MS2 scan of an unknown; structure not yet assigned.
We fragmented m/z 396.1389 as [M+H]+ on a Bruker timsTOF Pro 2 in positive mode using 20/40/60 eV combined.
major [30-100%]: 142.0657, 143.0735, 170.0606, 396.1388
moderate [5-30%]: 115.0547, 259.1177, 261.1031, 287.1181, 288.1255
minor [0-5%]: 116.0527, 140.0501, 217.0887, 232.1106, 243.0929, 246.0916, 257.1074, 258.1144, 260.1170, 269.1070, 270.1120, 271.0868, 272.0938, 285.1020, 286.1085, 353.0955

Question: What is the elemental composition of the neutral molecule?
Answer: C21H21N3O3S
Question: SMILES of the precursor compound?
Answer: Cc1cc(C(=O)N2CCc3ccc(S(=O)(=O)N(C)C)cc32)c2ccccc2n1
